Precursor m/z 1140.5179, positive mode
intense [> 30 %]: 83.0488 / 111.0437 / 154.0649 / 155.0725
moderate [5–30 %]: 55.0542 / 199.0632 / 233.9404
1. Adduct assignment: [M+H]+
2. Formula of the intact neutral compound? C20H14I6N2O6
3. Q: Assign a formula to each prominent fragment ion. 111.0437 C6H7O2+; 83.0488 C5H7O+; 55.0542 C4H7+
4. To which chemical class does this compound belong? Benzenoids > Benzene and substituted derivatives > Benzoic acids and derivatives
5. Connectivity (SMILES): O=C(CCCCC(=O)Nc1c(I)cc(I)c(C(=O)O)c1I)Nc1c(I)cc(I)c(C(=O)O)c1I
6. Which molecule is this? Iodipamide
7. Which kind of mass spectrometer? Orbitrap ID-X, MSn scans merged into one pseudo-MS2
8. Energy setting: stepped or merged NCE 15/20/40/60
